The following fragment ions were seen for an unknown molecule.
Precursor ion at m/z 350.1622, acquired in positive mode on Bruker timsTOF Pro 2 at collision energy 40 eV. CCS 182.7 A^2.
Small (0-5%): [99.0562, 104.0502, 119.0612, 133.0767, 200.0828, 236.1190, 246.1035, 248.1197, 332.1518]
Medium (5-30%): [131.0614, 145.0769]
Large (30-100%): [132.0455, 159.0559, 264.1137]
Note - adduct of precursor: [M+H]+. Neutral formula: C19H19N5O2. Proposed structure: Cc1ccn2cc(C(=O)Nc3ccccc3CN3CCNC3=O)nc2c1.
